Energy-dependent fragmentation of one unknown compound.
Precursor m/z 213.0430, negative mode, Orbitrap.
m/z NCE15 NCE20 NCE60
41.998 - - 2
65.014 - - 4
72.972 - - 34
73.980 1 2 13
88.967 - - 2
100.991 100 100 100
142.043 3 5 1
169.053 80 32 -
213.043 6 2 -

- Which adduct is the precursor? [M-H]-
- What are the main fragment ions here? 169.053 C8H10ClN2-; 100.991 C3H2ClN2-
- What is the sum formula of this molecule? C9H11ClN2O2
- Proposed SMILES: O=C(O)c1c(Cl)cnn1C1CCCC1
